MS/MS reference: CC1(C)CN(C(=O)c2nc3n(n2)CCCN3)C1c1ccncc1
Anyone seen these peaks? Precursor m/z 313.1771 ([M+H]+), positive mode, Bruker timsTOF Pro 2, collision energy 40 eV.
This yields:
Ion m/z|int|annotation
93.0578|0.030|C6H7N+
107.0614|0.066|C6H7N2+
123.0310|0.065|C4H3N4O+
124.0748|0.028|
125.0827|0.030|C5H9N4+
130.0657|0.022|C9H8N+
131.0738|0.048|C9H9N+
134.0972|0.116|C9H12N+
146.0971|0.035|C10H12N+
147.0931|0.034|C9H11N2+
151.0624|1.000|C6H7N4O+
162.1161|0.041|C10H14N2+
169.0730|0.033|
257.1150|0.030|C12H13N6O+
258.1225|0.028|C12H14N6O+
